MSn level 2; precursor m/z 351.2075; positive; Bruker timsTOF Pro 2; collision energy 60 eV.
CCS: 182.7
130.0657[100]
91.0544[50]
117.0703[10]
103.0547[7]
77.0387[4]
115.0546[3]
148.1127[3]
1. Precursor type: [M+H]+
2. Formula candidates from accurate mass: C22H26N2O2 (+2.3 ppm), C17H26F4N2O (+6.0 ppm), C19H30N2O2S (-7.4 ppm), C15H31FN4S2 (+8.0 ppm); 33 CHNOPSFCl formulas within 10 ppm
3. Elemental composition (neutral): C22H26N2O2
4. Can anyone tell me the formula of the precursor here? C22H27N2O2+
5. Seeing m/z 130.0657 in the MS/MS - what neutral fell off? C13H19NO2
6. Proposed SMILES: COCC(Cc1ccccc1)N(C)C(=O)CCc1c[nH]c2ccccc12
